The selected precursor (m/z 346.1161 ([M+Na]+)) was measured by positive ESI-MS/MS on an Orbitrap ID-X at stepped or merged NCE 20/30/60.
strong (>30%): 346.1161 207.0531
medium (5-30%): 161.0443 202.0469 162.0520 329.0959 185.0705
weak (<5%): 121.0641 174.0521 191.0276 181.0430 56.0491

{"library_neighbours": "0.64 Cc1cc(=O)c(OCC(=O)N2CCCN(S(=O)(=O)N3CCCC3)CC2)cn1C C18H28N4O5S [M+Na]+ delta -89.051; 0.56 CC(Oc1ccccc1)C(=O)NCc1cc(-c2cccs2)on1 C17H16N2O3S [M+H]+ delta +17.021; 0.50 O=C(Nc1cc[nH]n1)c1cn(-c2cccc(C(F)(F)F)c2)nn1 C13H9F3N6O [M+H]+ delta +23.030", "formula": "C18H17N3O3", "smiles": "Cc1cc(=O)c(OCC(=O)Nc2cccc3cccnc23)cn1C"}
